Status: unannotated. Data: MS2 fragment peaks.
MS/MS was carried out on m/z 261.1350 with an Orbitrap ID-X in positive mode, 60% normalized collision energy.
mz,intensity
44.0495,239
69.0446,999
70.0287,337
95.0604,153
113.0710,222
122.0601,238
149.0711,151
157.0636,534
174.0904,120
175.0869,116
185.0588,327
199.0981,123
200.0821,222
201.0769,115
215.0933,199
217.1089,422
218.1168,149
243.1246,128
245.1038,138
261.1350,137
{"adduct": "[M+H]+", "formula": "C13H16N4O2", "class": "Benzene and substituted derivatives / Aniline and substituted anilines", "smiles": "c1cc(NCCO)nc(Nc2ccc(OC)cc2)n1", "name": "Cardiogenol C"}
